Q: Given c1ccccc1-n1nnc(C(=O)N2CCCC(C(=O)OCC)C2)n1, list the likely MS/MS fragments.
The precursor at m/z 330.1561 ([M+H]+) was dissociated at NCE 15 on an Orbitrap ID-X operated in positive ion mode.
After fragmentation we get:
Tall | 156.102 [C8H14NO2+] 202.108 302.150 330.156 [C16H20N5O3+]
Medium | 92.049 [C6H6N+] 128.071 [C6H10NO2+] 158.118 [C8H16NO2+] 184.097 [C9H14NO3+]
Short | 84.081 [C5H10N+] 105.045 152.071 [C8H10NO2+] 246.149 256.108 284.115 [C14H14N5O2+]
